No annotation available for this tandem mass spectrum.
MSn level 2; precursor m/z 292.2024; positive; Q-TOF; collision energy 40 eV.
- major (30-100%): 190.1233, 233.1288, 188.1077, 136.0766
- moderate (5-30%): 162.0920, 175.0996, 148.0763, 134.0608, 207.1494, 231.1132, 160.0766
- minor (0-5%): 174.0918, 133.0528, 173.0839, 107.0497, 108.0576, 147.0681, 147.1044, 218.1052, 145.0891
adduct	[M+H]+
neutral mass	291.1947
precursor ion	C16H26N3O2+
fragments	233.1288 C13H17N2O2+, 190.1233 C12H16NO+, 188.1077 C12H14NO+
formula	C16H25N3O2
rdbe	6
groups	methoxy, aniline nitrogen, urea, benzene ring, pyrrolidine
smiles	COc1cccc(N2CCC(CNC(=O)NC(C)C)C2)c1
name	1-{[1-(3-methoxyphenyl)pyrrolidin-3-yl]methyl}-3-(propan-2-yl)urea
